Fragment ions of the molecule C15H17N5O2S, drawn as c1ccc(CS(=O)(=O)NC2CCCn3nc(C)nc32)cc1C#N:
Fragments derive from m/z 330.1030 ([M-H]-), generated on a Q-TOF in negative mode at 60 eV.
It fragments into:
mz = np.array([116.0512, 106.0410, 102.0357, 82.0451, 82.0406, 78.9733, 77.9659, 63.9632])
height = np.array([1000, 20, 42, 39, 194, 25, 242, 995])
assignment = ["C8H6N-", "C5H4N3-", "C7H4N-", "", "C3H4N3-", "HNO2S-", "NO2S-", "O2S-"]
Ion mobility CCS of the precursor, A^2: 175.9
